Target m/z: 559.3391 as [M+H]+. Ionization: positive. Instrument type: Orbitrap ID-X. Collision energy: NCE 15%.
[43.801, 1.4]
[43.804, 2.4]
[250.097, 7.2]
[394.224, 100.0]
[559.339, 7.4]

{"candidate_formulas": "C32H42N6O3 (0.0 ppm), C27H51ClN6S2 (+2.3 ppm), C22H40F6N10 (-4.2 ppm); 108 CHNOPSFCl formulas within 5 ppm", "formula": "C32H42N6O3", "smiles": "Cc1ccc(CCCO)c(NCc2ccc3nc(NCCCN4CCOCC4)n(Cc4nc(C)ccc4O)c3c2)c1"}
